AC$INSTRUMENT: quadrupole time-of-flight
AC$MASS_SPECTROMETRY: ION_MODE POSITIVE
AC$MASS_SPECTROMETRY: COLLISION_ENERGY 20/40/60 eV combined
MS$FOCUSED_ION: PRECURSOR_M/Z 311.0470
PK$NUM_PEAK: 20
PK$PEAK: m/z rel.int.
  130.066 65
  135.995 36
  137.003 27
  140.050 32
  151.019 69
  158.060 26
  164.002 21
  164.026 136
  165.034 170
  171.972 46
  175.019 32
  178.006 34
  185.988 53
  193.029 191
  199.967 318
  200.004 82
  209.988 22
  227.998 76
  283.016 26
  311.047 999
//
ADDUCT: [M+H]+
NEUTRAL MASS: 310.0388
FORMULA: C13H12Cl2N4O
RDBE: 9
SMILES: Cn1nncc1C(=O)N1CCCc2cc(Cl)cc(Cl)c21
